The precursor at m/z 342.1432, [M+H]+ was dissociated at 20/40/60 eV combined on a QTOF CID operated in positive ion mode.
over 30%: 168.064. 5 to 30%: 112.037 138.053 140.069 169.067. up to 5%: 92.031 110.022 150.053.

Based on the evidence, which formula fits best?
C16H18F3N3O2
Total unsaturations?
8
Groups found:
amide, tertiary amine, nitrile, benzene ring, morpholine, trifluoromethyl
SMILES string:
CN(Cc1cccc(C#N)c1)C(=O)C1COCCN1CC(F)(F)F
Exam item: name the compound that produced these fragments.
N-[(3-cyanophenyl)methyl]-N-methyl-4-(2,2,2-trifluoroethyl)morpholine-3-carboxamide
